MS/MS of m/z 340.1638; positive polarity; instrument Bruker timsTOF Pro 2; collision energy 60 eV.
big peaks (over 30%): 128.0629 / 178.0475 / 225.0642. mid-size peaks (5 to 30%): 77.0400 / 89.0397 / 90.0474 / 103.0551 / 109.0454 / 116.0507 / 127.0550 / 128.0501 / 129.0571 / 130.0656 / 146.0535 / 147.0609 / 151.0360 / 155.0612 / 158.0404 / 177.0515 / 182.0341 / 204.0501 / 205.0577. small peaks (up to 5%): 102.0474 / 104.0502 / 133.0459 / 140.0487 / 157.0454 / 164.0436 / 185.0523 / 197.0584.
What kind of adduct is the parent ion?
[M+H]+
Anyone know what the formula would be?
C17H20F3N3O
Assigned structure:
OC1CCC(NCc2ccc(-n3ccc(C(F)(F)F)n3)cc2)CC1
